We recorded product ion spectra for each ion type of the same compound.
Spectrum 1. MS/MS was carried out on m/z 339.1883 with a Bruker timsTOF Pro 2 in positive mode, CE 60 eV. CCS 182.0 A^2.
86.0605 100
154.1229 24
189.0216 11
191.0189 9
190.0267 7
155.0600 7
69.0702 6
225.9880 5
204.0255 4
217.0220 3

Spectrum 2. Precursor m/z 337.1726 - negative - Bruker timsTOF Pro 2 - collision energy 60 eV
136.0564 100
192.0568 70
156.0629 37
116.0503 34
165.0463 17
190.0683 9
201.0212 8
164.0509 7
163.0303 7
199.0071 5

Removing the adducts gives 338.1810 from 339.1883 as [M+H]+; 338.1799 from 337.1726 as [M-H]-.
Composition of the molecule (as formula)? C18H24F2N2O2. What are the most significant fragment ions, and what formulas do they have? from the [M-H]- precursor, 165.0463 C11H5N2-; 156.0629 C8H8F2N-; 136.0564 C8H7FN-; 116.0503 C8H6N-. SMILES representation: CC(F)(F)c1cccc(NC(=O)C2COCCN2CC2CCC2)c1. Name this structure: 4-(cyclobutylmethyl)-N-[3-(1,1-difluoroethyl)phenyl]morpholine-3-carboxamide.
